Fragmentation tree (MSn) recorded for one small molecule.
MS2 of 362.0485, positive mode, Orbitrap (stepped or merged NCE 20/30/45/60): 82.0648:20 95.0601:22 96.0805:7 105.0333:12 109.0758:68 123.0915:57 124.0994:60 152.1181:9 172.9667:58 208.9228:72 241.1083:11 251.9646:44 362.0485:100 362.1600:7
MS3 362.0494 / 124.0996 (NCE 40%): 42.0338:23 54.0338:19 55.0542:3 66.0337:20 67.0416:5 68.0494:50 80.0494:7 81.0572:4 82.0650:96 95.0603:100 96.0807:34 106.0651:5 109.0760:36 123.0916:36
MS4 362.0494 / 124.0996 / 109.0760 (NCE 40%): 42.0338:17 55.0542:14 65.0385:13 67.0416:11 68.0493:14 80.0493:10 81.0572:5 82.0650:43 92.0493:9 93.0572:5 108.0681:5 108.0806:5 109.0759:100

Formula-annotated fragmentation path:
C14H18Cl2N3O2S+, minus C7H6Cl2NO2S gives C7H12N2+, minus CH3 gives C6H9N2+
Adduct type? [M+H]+. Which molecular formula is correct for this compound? C14H17Cl2N3O2S. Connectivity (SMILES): CCn1ncc(CN(C)S(=O)(=O)c2cc(Cl)ccc2Cl)c1C.
